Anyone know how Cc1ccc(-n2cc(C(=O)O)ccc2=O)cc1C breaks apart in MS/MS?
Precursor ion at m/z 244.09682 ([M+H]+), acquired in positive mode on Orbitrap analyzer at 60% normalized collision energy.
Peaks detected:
198.09091(4)|157.08826(3)|140.03396(9)|123.07978(3)|122.02338(5)|105.06947(60)|103.05381(50)|95.04874(48)|79.05382(100)|77.03821(8)|53.03830(4)|51.02273(4)
